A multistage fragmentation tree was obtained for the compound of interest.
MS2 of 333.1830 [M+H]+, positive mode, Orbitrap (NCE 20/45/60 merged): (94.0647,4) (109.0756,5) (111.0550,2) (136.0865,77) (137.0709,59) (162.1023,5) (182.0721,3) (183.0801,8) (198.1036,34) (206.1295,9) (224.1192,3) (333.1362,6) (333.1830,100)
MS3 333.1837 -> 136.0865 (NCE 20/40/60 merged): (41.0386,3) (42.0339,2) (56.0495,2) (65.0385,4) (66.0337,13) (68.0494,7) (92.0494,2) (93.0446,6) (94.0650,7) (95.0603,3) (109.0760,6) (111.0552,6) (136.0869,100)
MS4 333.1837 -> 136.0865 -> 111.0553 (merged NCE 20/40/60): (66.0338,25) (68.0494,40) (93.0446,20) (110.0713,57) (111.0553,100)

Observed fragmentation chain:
C16H22FN6O+ -(C9H12FN3O)-> C7H10N3+
{"formula": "C16H21FN6O", "smiles": "Cc1ccnc(N2CCN(c3nc(C(C)C)c(F)c(=O)[nH]3)CC2)n1"}
